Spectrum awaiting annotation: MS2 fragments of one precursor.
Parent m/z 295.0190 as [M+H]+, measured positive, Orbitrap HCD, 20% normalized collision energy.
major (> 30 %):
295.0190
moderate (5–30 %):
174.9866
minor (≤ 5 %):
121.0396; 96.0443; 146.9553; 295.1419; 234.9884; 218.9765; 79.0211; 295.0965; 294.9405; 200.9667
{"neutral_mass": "294.0116", "precursor_ion": "C11H12BrN4O+", "formula": "C11H11BrN4O", "groups": "amide, pyridine, pyrazole, aryl bromide", "smiles": "CCn1cc(Br)c(C(=O)Nc2cccnc2)n1"}
